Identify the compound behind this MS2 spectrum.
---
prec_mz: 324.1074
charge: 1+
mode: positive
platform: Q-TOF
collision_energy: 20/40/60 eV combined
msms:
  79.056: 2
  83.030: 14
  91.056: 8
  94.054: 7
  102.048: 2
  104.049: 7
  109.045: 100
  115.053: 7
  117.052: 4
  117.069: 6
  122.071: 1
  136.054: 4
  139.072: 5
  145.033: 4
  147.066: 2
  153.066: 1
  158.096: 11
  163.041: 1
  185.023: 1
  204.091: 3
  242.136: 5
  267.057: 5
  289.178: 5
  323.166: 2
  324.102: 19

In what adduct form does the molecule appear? [M+H]+. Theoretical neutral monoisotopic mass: 323.0991. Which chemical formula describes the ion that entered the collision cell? C16H19FNO3S+. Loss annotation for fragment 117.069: C7H10FNO3S. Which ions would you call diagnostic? 109.045 = fluorobenzyl. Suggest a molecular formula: C16H18FNO3S. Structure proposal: O=S(=O)(Cc1cccc(F)c1)NCC(O)Cc1ccccc1.
